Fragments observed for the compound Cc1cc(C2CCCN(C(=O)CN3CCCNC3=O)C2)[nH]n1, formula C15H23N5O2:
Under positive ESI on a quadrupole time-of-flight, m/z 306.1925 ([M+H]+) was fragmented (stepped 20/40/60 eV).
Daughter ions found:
70.0659 3 C4H8N+
95.0610 5 C5H7N2+
97.0766 8 C5H9N2+
113.0715 39 C5H9N2O+
137.1079 5 C8H13N2+
141.0664 18 C6H9N2O2+
149.1077 3 C9H13N2+
166.1345 100 C9H16N3+
CCS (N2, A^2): 168.0
